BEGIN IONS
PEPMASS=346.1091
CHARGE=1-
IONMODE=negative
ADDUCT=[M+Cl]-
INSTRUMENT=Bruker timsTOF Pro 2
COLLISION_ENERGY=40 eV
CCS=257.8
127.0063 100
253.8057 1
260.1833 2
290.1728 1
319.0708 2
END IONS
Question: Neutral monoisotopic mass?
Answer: 311.1401
Question: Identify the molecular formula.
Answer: C15H22ClN3O2
Question: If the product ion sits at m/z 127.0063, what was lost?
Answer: C10H18ClNO2
Question: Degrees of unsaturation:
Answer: 6
Question: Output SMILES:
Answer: COC1CCC(CCNC(=O)Nc2cncc(Cl)c2)CC1
